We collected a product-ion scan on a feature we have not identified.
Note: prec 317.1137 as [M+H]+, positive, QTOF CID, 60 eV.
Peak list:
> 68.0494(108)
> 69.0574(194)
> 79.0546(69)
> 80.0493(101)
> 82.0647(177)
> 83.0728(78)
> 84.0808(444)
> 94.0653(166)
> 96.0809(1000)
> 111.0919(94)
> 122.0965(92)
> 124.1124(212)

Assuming [M+H]+, what neutral mass results? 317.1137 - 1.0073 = 316.1064 Da.
Mass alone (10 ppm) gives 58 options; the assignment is C14H18F2N2O2S, error +2.3 ppm, RDBE 6.
Subformula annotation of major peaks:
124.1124 C8H14N+, loss of C6H5F2NO2S
96.0809 C6H10N+, loss of C8H9F2NO2S
94.0653 C6H8N+, loss of C8H11F2NO2S
84.0808 C5H10N+, loss of C9H9F2NO2S; tetrahydropyridinium (piperidine type)
82.0647 C5H8N+, loss of C9H11F2NO2S
69.0574 C4H7N+, loss of C10H12F2NO2S
68.0494 C4H6N+, loss of C10H13F2NO2S
Explained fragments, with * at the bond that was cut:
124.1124 *C1CCN2CCCCC12
96.0809 *CN1CCCCC1*
94.0653 *CN1CCCCC1*
84.0808 *C1CCCCN1*
Correct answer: O=S(=O)(NC1CCN2CCCCC12)c1cc(F)ccc1F with formula C14H18F2N2O2S
